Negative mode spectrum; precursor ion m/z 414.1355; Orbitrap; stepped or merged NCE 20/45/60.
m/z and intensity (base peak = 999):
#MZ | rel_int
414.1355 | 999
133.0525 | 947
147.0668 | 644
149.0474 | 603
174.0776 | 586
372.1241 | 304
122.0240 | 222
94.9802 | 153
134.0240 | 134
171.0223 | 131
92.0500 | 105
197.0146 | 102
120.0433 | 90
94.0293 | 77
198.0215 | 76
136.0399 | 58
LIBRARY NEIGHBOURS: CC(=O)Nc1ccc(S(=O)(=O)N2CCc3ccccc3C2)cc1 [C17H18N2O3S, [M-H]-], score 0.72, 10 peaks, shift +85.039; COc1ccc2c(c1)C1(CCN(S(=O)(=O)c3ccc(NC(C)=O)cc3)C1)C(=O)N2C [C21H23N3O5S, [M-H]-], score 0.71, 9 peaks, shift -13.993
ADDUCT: [M-H]-
CANDIDATE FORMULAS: C18H21N7O3S (+0.3 ppm), C9H25Cl2F2N9O3 (+0.6 ppm), C11H26F4N5O3PS (-0.6 ppm), C21H17F4N5 (+1.8 ppm), C12H24Cl2FN9O2 (+3.3 ppm); 76 CHNOPSFCl formulas within 5 ppm
FORMULA: C18H21N7O3S
FRAGMENTS: 372.1241 C16H18N7O2S-; 171.0223 C6H7N2O2S-; 147.0668 C7H7N4-; 120.0433 C5H4N4-; 92.0500 C6H6N-
NAME: N-{4-[(4-{3-METHYL-[1,2,4]TRIAZOLO[4,3-B]PYRIDAZIN-7-YL}PIPERAZIN-1-YL)SULFONYL]PHENYL}ACETAMIDE
SMILES: CC(=O)Nc1ccc(S(=O)(=O)N2CCN(c3cnn4c(C)nnc4c3)CC2)cc1
